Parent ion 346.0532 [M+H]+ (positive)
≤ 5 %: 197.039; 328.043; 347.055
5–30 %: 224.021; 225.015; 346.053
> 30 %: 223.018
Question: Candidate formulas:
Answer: C18H5F2N5O (-0.8 ppm), C12H15N3O5S2 (+1.8 ppm), C19H14Cl2FN (-8.1 ppm); 105 CHNOPSFCl formulas within 10 ppm
Question: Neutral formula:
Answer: C12H15N3O5S2
Question: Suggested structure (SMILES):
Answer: CS(=O)(=O)CCNC(=O)c1nc(S(C)(=O)=O)n2ccccc12
Question: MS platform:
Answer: Bruker timsTOF Pro 2
Question: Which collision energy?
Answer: 20 eV
Question: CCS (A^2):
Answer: 177.0
